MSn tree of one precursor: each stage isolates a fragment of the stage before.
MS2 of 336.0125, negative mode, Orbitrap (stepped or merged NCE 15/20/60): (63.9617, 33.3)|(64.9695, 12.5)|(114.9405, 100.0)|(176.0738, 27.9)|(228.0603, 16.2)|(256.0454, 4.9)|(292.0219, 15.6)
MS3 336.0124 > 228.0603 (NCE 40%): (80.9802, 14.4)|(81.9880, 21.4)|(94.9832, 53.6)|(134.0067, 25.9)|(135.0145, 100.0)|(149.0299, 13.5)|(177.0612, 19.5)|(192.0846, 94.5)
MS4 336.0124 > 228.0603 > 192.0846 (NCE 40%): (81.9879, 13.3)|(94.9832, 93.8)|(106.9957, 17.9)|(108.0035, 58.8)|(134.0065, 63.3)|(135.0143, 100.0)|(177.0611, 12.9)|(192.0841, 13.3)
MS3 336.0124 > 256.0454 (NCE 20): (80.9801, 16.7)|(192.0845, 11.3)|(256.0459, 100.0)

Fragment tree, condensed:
C12H15ClNO4S2- -(CHClO2)-> C11H14NO2S2-
ADDUCT	[M-H]-
FORMULA	C12H16ClNO4S2
SMILES	CC1CC(C)CN(S(=O)(=O)c2cc(C(=O)O)c(Cl)s2)C1
